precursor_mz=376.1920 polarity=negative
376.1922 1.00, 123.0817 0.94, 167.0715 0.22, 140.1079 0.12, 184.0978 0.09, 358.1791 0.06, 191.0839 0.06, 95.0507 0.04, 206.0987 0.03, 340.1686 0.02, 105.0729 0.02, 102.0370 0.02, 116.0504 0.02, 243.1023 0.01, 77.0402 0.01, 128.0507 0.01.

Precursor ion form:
[M-H]-
From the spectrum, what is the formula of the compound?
C24H27NO3
Which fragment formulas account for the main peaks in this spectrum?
358.1791 C24H24NO2-, 184.0978 C9H14NO3-, 167.0715 C9H11O3-, 140.1079 C8H14NO-, 123.0817 C8H11O-, 95.0507 C6H7O-
Elucidated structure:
O=C(O)C1CCC(CC(=O)N2Cc3ccccc3CC2c2ccccc2)CC1
Which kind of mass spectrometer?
Bruker timsTOF Pro 2
Energy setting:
40 eV
Collision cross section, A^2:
193.3
